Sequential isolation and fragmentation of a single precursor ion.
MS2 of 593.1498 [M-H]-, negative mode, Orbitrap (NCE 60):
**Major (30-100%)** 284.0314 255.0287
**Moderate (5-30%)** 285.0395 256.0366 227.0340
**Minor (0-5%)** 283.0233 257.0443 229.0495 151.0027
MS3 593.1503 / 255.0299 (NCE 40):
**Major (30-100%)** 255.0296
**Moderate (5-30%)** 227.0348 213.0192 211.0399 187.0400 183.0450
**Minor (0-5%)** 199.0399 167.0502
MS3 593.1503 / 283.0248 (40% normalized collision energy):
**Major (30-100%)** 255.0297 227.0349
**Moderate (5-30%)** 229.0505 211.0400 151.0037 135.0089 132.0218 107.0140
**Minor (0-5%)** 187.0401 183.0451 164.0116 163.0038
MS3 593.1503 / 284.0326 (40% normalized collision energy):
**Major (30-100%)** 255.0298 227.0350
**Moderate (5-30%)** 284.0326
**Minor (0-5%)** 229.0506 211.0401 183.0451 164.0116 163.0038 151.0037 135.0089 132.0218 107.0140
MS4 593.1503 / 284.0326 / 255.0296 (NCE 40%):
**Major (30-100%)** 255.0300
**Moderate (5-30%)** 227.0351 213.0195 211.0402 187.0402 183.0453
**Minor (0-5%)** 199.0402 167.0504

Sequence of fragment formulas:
C27H29O15-, minus C13H22O10 gives C14H7O5-
C27H29O15-, minus C12H22O9 gives C15H7O6-
C27H29O15-, minus C12H21O9 gives C15H8O6-, minus CHO gives C14H7O5-
FORMULA	C27H30O15
CLASS	Phenylpropanoids and polyketides / Flavonoids
SMILES	CC1OC(Oc2c(-c3ccc(O)cc3)oc3cc(O)cc(O)c3c2=O)C(OC2OC(CO)C(O)C(O)C2O)C(O)C1O
NAME	Kaempferol-3-O-glucosyl(1-2)rhamnoside
